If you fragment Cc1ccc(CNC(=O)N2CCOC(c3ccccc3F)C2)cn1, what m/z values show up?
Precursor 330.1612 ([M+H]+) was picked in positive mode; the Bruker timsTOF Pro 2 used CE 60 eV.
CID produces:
107.0735(100)  149.0715(96) [C8H9N2O+]  106.0659(19)  92.0503(5)  94.0658(3)
Ion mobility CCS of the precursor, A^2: 182.6
